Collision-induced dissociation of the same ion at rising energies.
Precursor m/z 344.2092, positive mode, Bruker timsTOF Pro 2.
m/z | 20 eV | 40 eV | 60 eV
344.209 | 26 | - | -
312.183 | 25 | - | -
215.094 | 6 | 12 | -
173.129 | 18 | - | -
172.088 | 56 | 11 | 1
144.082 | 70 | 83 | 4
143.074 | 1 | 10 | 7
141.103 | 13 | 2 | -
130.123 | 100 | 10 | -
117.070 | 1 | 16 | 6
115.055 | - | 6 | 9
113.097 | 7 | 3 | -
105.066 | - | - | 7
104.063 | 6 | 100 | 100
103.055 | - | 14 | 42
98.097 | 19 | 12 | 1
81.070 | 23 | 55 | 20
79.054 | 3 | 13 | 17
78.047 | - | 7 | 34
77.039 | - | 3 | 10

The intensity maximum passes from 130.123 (C7H16NO+) at low energy to 104.063 (C8H8+) at high energy.
{"adduct": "[M+H]+", "fragments": "312.183 C17H22N5O+; 215.094 C11H11N4O+; 173.129 C8H17N2O2+; 172.088 C10H10N3+; 141.103 C7H13N2O+; 130.123 C7H16NO+; 104.063 C8H8+; 103.055 C8H7+", "formula": "C18H25N5O2", "smiles": "COCC1(CNC(=O)NC(C)c2ccc(-n3ccnn3)cc2)CCC1"}
